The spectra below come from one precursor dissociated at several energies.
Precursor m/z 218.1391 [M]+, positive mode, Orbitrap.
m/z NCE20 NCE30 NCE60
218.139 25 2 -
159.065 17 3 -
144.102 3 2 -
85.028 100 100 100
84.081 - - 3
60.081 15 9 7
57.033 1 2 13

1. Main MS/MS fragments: 159.065 C7H11O4+, 85.028 C4H5O2+, 60.081 C3H10N+, 57.033 C3H5O+
2. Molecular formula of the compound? C10H20NO4+
3. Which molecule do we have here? Propionyl-L-Carnitine
4. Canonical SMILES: CCC(=O)OC(CC(=O)O)C[N+](C)(C)C
